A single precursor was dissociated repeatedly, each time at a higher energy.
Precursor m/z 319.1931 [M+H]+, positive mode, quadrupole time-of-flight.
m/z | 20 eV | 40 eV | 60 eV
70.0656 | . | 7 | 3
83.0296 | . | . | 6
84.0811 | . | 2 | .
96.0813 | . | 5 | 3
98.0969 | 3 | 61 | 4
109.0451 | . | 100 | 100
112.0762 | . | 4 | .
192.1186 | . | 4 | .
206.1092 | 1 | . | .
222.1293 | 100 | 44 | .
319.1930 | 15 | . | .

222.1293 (C13H17FNO+) is most intense at low collision energy but is overtaken by 109.0451 (C7H6F+) at high collision energy.
FRAGMENTS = 222.1293 C13H17FNO+, 109.0451 C7H6F+, 98.0969 C6H12N+
FORMULA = C17H23FN4O
SMILES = c1cccc(F)c1COC1CCCN(Cc2nnc(C)n2C)C1
